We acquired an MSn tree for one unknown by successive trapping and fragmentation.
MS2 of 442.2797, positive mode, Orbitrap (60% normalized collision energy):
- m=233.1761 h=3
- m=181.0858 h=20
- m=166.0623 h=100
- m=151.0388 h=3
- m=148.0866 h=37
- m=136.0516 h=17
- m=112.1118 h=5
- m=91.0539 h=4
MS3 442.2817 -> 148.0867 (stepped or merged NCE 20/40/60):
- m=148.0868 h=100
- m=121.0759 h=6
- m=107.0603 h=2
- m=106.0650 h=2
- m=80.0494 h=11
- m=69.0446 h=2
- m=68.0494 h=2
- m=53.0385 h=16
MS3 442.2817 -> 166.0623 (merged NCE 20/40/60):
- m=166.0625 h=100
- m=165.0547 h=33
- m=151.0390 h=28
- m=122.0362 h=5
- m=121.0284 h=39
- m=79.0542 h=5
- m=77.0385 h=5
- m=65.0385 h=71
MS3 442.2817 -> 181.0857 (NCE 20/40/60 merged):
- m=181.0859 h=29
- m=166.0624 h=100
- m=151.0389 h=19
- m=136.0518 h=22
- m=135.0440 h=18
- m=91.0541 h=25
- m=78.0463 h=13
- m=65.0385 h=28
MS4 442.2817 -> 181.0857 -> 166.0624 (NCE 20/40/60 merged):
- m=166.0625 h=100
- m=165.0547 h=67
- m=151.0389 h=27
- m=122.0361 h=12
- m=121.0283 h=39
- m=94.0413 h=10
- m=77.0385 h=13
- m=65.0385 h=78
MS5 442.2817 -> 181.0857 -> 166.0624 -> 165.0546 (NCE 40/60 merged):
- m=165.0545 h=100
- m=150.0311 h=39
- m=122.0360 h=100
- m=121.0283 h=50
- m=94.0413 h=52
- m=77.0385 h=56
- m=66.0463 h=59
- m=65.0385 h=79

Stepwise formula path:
C24H36N5O3+ -(C16H26N2O3)-> C8H10N3+
C24H36N5O3+ -(C15H26N5)-> C9H10O3+
C24H36N5O3+ -(C14H23N5)-> C10H13O3+ -(CH3)-> C9H10O3+ -(H)-> C9H9O3+
Q: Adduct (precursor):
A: [M+H]+
Q: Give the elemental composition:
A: C24H35N5O3
Q: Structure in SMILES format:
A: CCCN1CCN(c2ncc3c(n2)CCN(Cc2ccc(OC)c(OC)c2OC)C3)CC1
Q: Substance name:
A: 1-PROPYL-4-{6-[(2,3,4-TRIMETHOXYPHENYL)METHYL]-5H,6H,7H,8H-PYRIDO[4,3-D]PYRIMIDIN-2-YL}PIPERAZINE
